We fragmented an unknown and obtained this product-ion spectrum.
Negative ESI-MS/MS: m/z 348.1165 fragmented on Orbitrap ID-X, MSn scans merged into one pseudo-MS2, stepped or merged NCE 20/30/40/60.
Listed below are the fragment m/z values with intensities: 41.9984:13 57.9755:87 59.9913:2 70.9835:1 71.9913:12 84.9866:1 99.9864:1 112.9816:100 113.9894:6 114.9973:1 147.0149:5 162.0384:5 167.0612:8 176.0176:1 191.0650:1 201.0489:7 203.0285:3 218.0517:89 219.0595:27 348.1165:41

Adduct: [M-H]-
Neutral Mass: 349.1249
Precursor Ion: C20H18N3OS-
Fragments: 219.0595 C11H11N2OS-, 218.0517 C11H10N2OS-, 112.9816 C3HN2OS-, 57.9755 CNS-, 41.9984 CNO-
Diagnostic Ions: 41.9984 = cyanate
Formula: C20H19N3OS
Rdbe: 13
Groups: lactam; benzene ring; indole
Name: 5-(1H-indol-3-ylmethyl)-3-(1-phenylethyl)-2-thioxo-4-imidazolidinone
Smiles: C1(Cc2c[nH]c3ccccc23)NC(=S)N(C(C)c2ccccc2)C1=O
